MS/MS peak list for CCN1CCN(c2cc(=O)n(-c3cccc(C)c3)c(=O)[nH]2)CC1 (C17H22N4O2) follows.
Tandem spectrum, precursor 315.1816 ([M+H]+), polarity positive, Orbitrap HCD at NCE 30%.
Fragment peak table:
m/z & int & Annotation \\
72.0804 & 25 & C4H10N+ \\
98.0959 & 19 & C6H12N+ \\
139.1226 & 22 &  \\
152.0811 & 21 & C7H10N3O+ \\
182.1283 & 24 &  \\
206.1286 & 100 &  \\
244.1078 & 67 & C13H14N3O2+ \\
270.1238 & 53 & C15H16N3O2+ \\
315.1813 & 86 & C17H23N4O2+ \\
